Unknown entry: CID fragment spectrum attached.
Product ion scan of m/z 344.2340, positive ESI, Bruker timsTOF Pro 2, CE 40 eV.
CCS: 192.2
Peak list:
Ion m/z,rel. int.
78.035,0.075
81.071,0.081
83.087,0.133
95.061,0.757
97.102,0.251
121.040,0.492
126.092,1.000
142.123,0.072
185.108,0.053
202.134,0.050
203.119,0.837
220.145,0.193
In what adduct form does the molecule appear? [M+H]+. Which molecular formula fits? C20H29N3O2. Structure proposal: O=C(CC1CCCCC1)NC1CCC(C(=O)Nc2cccnc2)CC1. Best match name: 4-(2-cyclohexylacetamido)-N-(pyridin-3-yl)cyclohexane-1-carboxamide.
